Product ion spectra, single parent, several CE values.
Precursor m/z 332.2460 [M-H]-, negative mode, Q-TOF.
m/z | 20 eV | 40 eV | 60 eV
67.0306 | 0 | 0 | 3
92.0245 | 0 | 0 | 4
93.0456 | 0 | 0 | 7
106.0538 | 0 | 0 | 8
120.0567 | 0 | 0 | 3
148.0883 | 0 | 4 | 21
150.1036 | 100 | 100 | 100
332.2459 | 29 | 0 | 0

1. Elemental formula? C18H31N5O
2. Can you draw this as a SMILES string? N1(C(=O)NC2CC(C)(C)NC(C)(C)C2)CCCCC1c1ncc[nH]1
